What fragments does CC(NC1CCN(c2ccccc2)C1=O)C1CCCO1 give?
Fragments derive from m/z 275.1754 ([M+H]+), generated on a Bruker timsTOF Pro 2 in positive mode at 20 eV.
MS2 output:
99.081, 0.45 [C6H11O+]
106.066, 0.18 [C7H8N+]
142.123, 0.62 [C8H16NO+]
177.103, 0.52 [C10H13N2O+]
203.119, 0.03 [C12H15N2O+]
275.176, 1.00 [C16H23N2O2+]
Collision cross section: 167.1
